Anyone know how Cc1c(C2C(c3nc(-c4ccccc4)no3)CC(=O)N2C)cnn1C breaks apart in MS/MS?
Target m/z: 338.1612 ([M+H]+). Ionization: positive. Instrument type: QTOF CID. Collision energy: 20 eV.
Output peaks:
338.1622 / 1000 (C18H20N5O2+); 123.0560 / 528; 279.1247 / 409 (C16H15N4O+); 220.1088 / 250; 242.0931 / 207 (C13H12N3O2+); 192.1138 / 201 (C10H14N3O+); 145.0401 / 174 (C8H5N2O+); 307.1197 / 131 (C17H15N4O2+); 189.0663 / 98; 133.0767 / 69 (C8H9N2+); 161.0712 / 65 (C9H9N2O+); 97.0767 / 62 (C5H9N2+); 135.0922 / 61 (C8H11N2+)
